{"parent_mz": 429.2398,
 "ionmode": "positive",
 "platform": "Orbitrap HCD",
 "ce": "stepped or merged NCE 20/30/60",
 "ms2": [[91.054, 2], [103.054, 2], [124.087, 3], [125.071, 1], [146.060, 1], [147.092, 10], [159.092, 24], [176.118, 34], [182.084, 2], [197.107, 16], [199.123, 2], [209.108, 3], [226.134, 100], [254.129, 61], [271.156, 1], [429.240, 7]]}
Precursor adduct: [M+H]+. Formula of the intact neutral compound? C25H28N6O. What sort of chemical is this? Carboxylic acids and derivatives / Amino acids, peptides, and analogues. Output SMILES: c1cccc(CC(Nc2nc(C)cc(C)n2)C(=O)NCCc2nc3ccccc3n2C)c1.
